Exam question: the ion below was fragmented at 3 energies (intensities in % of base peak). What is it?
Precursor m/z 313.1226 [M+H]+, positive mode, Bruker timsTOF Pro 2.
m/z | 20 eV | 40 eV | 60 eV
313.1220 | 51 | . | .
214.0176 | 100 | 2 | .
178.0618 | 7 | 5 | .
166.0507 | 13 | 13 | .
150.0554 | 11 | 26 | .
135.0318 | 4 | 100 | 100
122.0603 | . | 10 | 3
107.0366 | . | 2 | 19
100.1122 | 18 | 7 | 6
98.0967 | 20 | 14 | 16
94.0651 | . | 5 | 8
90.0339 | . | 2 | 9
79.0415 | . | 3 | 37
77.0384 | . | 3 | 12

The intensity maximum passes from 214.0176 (C8H8NO4S+) at low energy to 135.0318 (C7H5NO2+) at high energy.
formula	C14H20N2O4S
smiles	COC(=O)Nc1ccc(S(=O)(=O)N2CCC(C)CC2)cc1
